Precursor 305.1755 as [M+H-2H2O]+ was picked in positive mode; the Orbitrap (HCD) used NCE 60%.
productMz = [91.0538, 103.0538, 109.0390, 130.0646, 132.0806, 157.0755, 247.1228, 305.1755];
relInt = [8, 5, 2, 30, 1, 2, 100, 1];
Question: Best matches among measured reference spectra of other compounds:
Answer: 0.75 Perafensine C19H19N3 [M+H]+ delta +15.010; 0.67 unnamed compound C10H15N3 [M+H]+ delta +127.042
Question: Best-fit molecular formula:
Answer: C19H24N4O2
Question: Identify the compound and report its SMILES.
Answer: c1cc(C2CCN(C(=O)NCC3CCCO3)CC2)nc2ncccc12
